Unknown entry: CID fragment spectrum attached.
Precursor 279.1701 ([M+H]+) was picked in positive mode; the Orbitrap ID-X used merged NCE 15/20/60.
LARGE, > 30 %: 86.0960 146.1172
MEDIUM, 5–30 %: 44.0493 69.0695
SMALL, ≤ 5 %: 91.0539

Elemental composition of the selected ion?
C15H23N2O3+
Deduce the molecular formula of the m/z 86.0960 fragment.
C5H12N+
Elemental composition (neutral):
C15H22N2O3
Rings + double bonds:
6
Tentative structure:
CCC(C)C(NC(=O)NCc1ccccc1)C(=O)OC
